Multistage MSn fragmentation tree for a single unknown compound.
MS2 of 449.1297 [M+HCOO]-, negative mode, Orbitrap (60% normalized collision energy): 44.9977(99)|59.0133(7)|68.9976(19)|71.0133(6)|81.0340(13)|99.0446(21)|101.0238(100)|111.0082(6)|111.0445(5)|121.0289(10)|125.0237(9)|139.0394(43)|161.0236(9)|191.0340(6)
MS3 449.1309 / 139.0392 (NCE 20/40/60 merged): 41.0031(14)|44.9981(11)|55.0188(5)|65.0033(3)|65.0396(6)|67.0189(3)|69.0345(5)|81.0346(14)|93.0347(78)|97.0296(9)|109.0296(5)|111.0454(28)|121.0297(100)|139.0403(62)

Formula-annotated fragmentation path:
C18H25O13-, minus C11H18O10 gives C7H7O3-
Q: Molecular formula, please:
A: C17H24O11
Q: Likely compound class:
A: Terpene glycosides
Q: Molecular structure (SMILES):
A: COC(=O)C1=COC(OC2OC(CO)C(O)C(O)C2O)C2C(CO)=CC(O)C12
Q: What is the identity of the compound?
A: Feretoside
